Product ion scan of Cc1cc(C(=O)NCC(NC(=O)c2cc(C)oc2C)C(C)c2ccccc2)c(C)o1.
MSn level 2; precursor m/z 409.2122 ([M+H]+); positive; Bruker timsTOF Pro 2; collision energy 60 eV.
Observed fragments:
123.0443 100 C7H7O2+
81.0339 14 C5H5O+
163.0871 12 C9H11N2O+
131.0859 5 C10H11+
105.0703 5 C8H9+
91.0547 4 C7H7+
95.0496 3 C6H7O+
122.0605 3 C7H8NO+
CCS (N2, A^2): 203.4
